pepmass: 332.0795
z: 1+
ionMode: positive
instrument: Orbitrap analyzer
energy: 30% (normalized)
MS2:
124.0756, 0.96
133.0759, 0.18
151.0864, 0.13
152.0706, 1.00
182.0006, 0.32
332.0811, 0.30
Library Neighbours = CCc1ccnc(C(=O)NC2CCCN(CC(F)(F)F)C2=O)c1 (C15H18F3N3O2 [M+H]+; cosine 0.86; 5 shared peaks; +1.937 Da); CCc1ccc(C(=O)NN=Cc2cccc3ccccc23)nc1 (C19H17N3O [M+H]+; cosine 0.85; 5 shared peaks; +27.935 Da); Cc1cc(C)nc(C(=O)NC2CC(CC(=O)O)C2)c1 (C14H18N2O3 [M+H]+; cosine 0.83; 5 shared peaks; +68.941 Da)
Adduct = [M+H]+
Candidate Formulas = C14H16ClF2N3S (+0.2 ppm), C11H19F2NO4S2 (-0.4 ppm), C16H14ClN3O3 (-0.4 ppm); 33 CHNOPSFCl formulas within 5 ppm
Formula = C16H14ClN3O3
Fragments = 182.0006 C8H5ClNO2+, 151.0864 C8H11N2O+, 133.0759 C8H9N2+
Groups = amide; benzene ring; pyridine; aryl chloride
Smiles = CCc1ccc(C(=O)NN=Cc2cc3c(cc2Cl)OCO3)nc1
